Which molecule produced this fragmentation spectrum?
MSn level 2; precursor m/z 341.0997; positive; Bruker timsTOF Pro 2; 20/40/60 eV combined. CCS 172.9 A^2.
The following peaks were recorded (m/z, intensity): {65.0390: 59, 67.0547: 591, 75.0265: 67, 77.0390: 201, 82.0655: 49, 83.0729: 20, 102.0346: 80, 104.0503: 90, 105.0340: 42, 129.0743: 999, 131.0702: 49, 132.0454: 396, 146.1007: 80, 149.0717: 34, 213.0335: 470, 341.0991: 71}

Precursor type [M+H]+; M(neutral) = 341.0997 - 1.0073 = 340.0924 Da.
92 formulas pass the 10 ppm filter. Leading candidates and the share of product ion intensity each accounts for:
C10H15F3N6O2S -1.5 ppm, 85%
C15H20N2O3S2 +2.6 ppm, 100%
C11H19F2N4O2PS -3.0 ppm, 85%
Record: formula C15H20N2O3S2; mass accuracy +2.6 ppm; RDBE 7; chosen by fragment support.
The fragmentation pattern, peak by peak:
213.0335 C8H9N2O3S+, loss of C7H12S
146.1007 C7H16NS+, loss of C8H5NO3S
132.0454 C8H6NO+, loss of C7H15NO2S2
129.0743 C7H13S+, loss of C8H8N2O3S
104.0503 C7H6N+, loss of C8H15NO3S2
102.0346 C7H4N+, loss of C8H17NO3S2
77.0390 C6H5+, loss of C9H16N2O3S2; phenyl
75.0265 C3H7S+, loss of C12H14N2O3S
67.0547 C5H7+, loss of C10H14N2O3S2
Putative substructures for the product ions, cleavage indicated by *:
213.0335 *NS(=O)(=O)Cc1noc2ccccc12
146.1007 *NC1CCC(SCC)C1
132.0454 *Cc1noc2ccccc12
129.0743 *C1CCC(SCC)C1
Top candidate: 1-(1,2-benzoxazol-3-yl)-N-[3-(ethylsulfanyl)cyclopentyl]methanesulfonamide, C15H20N2O3S2, SMILES CCSC1CCC(NS(=O)(=O)Cc2noc3ccccc23)C1
